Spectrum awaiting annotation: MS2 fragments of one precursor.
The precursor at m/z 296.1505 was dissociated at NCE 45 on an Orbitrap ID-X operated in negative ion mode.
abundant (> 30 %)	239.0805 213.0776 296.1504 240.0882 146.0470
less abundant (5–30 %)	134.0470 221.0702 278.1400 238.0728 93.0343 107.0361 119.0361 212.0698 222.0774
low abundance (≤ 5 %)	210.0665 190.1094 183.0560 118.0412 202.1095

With [M-H]- as the ion type, we get M = 296.1505 + 1.0073 = 297.1578.
Filtering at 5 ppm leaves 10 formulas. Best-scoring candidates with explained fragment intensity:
C8H23N7O3S -1.8 ppm, 76%
C12H24FNO6 -3.3 ppm, 74%
C16H19N5O -4.0 ppm, 100%
The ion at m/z 190.1094 discriminates the candidates: C16H19N5O gives C9H12N5-, while C8H23N7O3S offers no subformula.
Scoring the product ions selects C16H19N5O (mass error -4.0 ppm, RDBE 10).
How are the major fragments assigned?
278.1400 C16H16N5-, loss of water (H2O)
240.0882 C12H10N5O-, loss of butene (C4H8)
239.0805 C12H9N5O-, loss of C4H9
238.0728 C12H8N5O-, loss of C4H10
221.0702 C12H7N5-, loss of C4H11O
146.0470 C6H4N5-, loss of C10H14O
134.0470 C5H4N5-, loss of C11H14O
Substructure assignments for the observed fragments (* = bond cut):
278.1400 *c1ccccc1Cc1nn(C(C)(C)C)c2ncnc(N)c12
240.0882 *n1nc(Cc2ccccc2O)c2c(N)ncnc21
239.0805 *n1nc(Cc2ccccc2O)c2c(N)ncnc21
238.0728 *n1nc(Cc2ccccc2O)c2c(N)ncnc21
Conclusion: 2OH-BNPP1, C16H19N5O, CC(C)(C)n1nc(Cc2ccccc2O)c2c(N)ncnc21.
